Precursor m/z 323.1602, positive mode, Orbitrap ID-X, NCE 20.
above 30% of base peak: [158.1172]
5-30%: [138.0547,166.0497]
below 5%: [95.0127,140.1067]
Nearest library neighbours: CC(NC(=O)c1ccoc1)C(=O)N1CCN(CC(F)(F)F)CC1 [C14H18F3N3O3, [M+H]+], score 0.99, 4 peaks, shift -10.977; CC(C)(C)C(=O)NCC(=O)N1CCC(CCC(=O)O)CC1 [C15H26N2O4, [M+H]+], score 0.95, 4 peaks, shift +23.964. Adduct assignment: [M+H]+. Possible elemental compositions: C12H18F4N6 (0.0 ppm), C16H22N2O5 (+0.2 ppm), C15H28FO2PS (-0.8 ppm), C9H20ClFN10 (-4.9 ppm), C9H19FN8O4 (+4.9 ppm); 20 CHNOPSFCl formulas within 5 ppm. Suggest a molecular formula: C16H22N2O5. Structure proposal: CC(NC(=O)c1ccco1)C(=O)N1CCCC(CCC(=O)O)C1.
